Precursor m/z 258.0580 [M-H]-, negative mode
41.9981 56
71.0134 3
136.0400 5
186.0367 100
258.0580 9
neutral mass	259.0656
formula	C11H11F2NO4
precursor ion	C11H10F2NO4-
fragments	186.0367 C8H6F2NO2-; 136.0400 C7H6NO2-; 71.0134 C3H3O2-; 41.9981 CNO-
diagnostic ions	41.9981 = cyanate
groups	carboxylic acid, amide, benzene ring
smiles	O=C(O)CCNC(=O)c1cccc(OC(F)F)c1
name	3-{[3-(difluoromethoxy)phenyl]formamido}propanoic acid
instrument	Orbitrap ID-X
collision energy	30% (normalized)
